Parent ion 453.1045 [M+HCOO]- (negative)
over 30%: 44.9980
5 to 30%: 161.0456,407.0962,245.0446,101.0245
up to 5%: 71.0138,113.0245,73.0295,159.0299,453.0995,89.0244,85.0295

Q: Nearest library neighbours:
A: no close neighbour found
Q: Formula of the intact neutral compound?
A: C19H20O10
Q: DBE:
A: 10
Q: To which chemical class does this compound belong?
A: 1-benzopyrans
Q: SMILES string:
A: COc1c2ccoc2cc2oc(COC3OC(CO)C(O)C(O)C3O)cc(=O)c12
Q: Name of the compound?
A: Khelloside
Q: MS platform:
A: Orbitrap ID-X
Q: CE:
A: NCE 20%
